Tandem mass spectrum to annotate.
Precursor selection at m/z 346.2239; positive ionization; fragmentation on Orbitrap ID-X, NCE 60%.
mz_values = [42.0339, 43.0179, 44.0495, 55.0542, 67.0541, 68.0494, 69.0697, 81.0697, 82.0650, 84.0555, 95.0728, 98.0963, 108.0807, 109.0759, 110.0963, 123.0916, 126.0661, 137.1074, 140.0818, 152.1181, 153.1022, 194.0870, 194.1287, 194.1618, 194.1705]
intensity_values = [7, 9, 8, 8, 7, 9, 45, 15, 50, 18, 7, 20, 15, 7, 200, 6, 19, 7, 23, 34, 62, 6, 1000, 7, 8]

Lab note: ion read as [M+H]+, so M = 346.2239 - 1.0073 = 345.2166 Da.
Neutral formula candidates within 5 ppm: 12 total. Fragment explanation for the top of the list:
C18H27N5O2 +0.4 ppm, 99%
C15H28FN5O3 -2.9 ppm, 99%
C13H28ClN9 +2.9 ppm, 92%
C16H32N3O3P -4.4 ppm, 99%
Result: C18H27N5O2 (+0.4 ppm, RDBE 8). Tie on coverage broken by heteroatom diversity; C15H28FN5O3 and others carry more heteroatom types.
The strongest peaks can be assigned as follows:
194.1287 C10H16N3O+, loss of C8H12N2O
153.1022 C8H13N2O+, loss of C10H15N3O
152.1181 C8H14N3+, loss of C10H14N2O2
110.0963 C7H12N+, loss of C11H16N4O2
82.0650 C5H8N+, loss of C13H20N4O2
69.0697 C5H9+, loss of C13H19N5O2
Cleavage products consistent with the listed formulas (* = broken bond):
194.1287 *CC1CCN(Cc2noc(C)n2)CC1
153.1022 *Oc1ccc(C(C)(C)C)nn1
110.0963 *CC1CCN(C*)CC1
82.0650 *C1CCN(*)CC1
Verdict: Cc1nc(CN2CCC(COc3ccc(C(C)(C)C)nn3)CC2)no1 (formula C18H27N5O2).
